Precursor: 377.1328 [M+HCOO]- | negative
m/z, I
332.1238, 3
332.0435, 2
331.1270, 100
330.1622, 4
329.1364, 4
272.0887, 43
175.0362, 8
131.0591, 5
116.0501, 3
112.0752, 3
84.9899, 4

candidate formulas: C15H19F3N2O3 (-0.5 ppm), C11H25ClN2O7 (-1.3 ppm), C13H24N4O2S2 (+1.6 ppm), C18H21FN2OS (-3.8 ppm), C15H22ClF5 (+4.8 ppm); 61 CHNOPSFCl formulas within 10 ppm
formula: C15H19F3N2O3
precursor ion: C16H20F3N2O5-
neutral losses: CH2O2 (formic acid from the adduct) to 331.1270
name: 2-(3-hydroxy-1-{[4-(trifluoromethoxy)phenyl]methyl}piperidin-3-yl)acetamide
smiles: c1cc(OC(F)(F)F)ccc1CN1CCCC(O)(CC(N)=O)C1
instrument: Bruker timsTOF Pro 2
collision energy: 20/40/60 eV combined
ccs: 183.9
